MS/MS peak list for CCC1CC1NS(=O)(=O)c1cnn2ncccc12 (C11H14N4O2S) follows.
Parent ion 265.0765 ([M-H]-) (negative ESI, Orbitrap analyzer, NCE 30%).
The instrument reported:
**major (above 30% of base peak)** 118.041 [C6H4N3-]
**moderate (5-30%)** 182.002 [C6H4N3O2S-], 208.005 [C7H4N4O2S-], 265.076 [C11H13N4O2S-]
**minor (below 5%)** 64.970 [HO2S-], 89.027, 117.033 [C6H3N3-], 238.065 [C10H12N3O2S-]
